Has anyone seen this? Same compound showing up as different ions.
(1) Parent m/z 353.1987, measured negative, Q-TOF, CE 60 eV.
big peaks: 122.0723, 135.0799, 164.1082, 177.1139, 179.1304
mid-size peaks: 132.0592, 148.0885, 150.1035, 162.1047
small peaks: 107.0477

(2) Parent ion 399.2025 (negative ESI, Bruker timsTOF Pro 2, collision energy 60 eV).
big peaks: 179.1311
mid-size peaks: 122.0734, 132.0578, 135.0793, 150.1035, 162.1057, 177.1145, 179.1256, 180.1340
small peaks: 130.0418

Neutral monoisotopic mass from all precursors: 354.2060 from 353.1987 as [M-H]-, 354.2043 from 399.2025 as [M+HCOO]-.
FORMULA: C20H26N4O2
FRAGMENTS: from the [M+HCOO]- precursor, 179.1311 C9H15N4-; 177.1145 C9H13N4-; 150.1035 C8H12N3-; 132.0578 C7H6N3-; 122.0734 C6H8N3-
SMILES: COc1ccc(C2CC2C(=O)N2CCC(c3n[nH]c(CC)n3)CC2)cc1
NAME: rac-4-(5-ethyl-1H-1,2,4-triazol-3-yl)-1-[(1R,2R)-2-(4-methoxyphenyl)cyclopropanecarbonyl]piperidine
